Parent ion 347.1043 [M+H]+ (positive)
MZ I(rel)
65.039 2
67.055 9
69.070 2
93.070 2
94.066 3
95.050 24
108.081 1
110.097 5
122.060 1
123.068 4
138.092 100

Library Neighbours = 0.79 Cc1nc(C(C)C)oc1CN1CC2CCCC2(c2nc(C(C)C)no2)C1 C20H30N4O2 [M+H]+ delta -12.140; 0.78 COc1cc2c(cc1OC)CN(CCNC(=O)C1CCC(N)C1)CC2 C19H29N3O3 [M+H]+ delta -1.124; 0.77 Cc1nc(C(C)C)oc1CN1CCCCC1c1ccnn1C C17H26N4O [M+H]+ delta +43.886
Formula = C15H17F3N2O2S
Groups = amide, benzene ring, trifluoromethyl, alkyne
Smiles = c1cccc(S(=O)(=NCCNC(=O)C#CC(C)C)C(F)(F)F)c1
Name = 4-methyl-N-(2-{[oxo(phenyl)(trifluoromethyl)-lambda6-sulfanylidene]amino}ethyl)pent-2-ynamide
Instrument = Bruker timsTOF Pro 2
Collision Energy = 40 eV
Ccs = 177.8
